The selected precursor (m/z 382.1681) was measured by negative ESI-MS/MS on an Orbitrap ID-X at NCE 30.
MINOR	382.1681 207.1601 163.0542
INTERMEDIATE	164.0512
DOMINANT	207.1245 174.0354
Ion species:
[M-H]-
Proposed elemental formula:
C20H22FN5O2
Annotate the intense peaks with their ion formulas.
207.1245 C10H15N4O-
Ring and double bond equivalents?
12
Can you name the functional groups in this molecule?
amide, benzene ring, indole, piperidine, pyrazole, aryl fluoride
Proposed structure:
CC(=O)Nc1cn[nH]c1C1CCCN(C(=O)Cc2c[nH]c3cc(F)ccc23)C1
